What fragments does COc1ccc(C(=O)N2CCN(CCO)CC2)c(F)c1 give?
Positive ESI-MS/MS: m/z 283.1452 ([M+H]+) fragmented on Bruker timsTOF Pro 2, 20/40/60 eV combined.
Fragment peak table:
Large | 153.0354
Medium | 77.0390 / 95.0299 / 110.0171 / 113.1080 / 283.1452
Small | 82.0215 / 97.0455
Ion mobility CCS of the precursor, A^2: 168.1
